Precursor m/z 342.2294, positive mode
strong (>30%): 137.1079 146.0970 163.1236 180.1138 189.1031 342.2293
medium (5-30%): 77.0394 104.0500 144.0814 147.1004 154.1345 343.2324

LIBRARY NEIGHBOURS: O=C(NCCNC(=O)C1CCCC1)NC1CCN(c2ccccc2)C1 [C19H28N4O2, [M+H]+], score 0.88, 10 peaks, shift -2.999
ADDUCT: [M+H]+
CANDIDATE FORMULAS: C19H27N5O (+1.7 ppm), C15H32FNO6 (+2.2 ppm), C11H31N7O3S (+3.6 ppm), C13H32ClN5O3 (+8.1 ppm), C19H32FNOS (+9.6 ppm); 18 CHNOPSFCl formulas within 10 ppm
FORMULA: C19H27N5O
PRECURSOR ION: C19H28N5O+
GROUPS: aniline nitrogen, urea, benzene ring, pyrrolidine, pyrazole
SMILES: Cc1nn(C)c(C)c1CCNC(=O)NC1CCN(c2ccccc2)C1
INSTRUMENT: Bruker timsTOF Pro 2
COLLISION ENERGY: stepped 20/40/60 eV
CCS: 178.8
